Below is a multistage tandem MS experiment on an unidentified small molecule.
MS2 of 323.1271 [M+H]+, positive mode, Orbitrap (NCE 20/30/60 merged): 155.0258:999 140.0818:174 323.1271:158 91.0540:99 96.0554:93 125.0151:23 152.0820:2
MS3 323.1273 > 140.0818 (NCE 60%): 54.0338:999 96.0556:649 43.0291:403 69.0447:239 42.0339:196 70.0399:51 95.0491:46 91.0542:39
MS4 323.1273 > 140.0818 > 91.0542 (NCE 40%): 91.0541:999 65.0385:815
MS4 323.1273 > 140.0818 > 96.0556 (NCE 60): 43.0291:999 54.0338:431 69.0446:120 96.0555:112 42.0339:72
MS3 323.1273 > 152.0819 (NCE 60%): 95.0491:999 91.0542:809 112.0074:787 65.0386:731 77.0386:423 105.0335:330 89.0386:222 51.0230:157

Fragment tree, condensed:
C15H20ClN4O2+ -(C9H10ClNO)-> C6H10N3O+ -(C2H4O)-> C4H6N3+
C15H20ClN4O2+ -(C8H10ClNO)-> C7H10N3O+
1. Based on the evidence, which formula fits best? C15H19ClN4O2
2. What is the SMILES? O1CCc2nnc(CNCc3ccc(OC)cc3Cl)n2CC1
